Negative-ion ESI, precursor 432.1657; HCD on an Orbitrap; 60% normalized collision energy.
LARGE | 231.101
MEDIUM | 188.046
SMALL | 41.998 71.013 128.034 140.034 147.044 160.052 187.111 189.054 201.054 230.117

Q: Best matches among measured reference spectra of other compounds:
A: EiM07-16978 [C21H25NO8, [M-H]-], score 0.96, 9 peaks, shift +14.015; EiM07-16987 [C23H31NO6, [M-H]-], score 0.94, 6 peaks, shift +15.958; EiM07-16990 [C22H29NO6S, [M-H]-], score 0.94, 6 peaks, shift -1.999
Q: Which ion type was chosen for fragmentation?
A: [M-H]-
Q: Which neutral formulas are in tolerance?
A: C20H29F2NO5S (-1.1 ppm), C22H27NO8 (-1.6 ppm), C10H24F5N7O6 (+5.0 ppm); 78 CHNOPSFCl formulas within 5 ppm
Q: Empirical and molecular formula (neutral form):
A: C22H27NO8
Q: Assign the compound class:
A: Carboxylic acids and derivatives
Q: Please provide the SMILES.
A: CCCCc1cc(=O)oc2c(C)c(OC(C)C(=O)NC(CCC(=O)O)C(=O)O)ccc12
Q: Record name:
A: EiM07-16994
